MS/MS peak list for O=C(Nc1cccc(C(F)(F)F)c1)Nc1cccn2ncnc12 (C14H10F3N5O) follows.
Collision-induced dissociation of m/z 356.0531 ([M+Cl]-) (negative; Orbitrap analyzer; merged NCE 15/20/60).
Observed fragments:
106.0410:3 133.0517:100 160.0380:13 320.0764:63
